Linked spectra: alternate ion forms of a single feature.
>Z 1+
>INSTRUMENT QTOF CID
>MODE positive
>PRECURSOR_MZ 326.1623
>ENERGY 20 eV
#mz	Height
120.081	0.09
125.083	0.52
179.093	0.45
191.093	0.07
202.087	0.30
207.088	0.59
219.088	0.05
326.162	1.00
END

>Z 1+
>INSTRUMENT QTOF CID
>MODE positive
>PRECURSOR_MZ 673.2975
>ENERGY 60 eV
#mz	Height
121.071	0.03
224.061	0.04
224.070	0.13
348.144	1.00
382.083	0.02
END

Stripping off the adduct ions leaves 325.1550 from 326.1623 as [M+H]+; 325.1541 from 673.2975 as [2M+Na]+.
Formula: C17H19N5O2
Fragments: from the [M+H]+ precursor, 207.088 C9H11N4O2+; 202.087 C12H12NO2+; 179.093 C8H11N4O+; 125.083 C5H9N4+; 120.081 C8H10N+
Smiles: N1(C(=O)C2CC(=O)N(c3cccc(C)c3)C2)CCCn2ncnc21
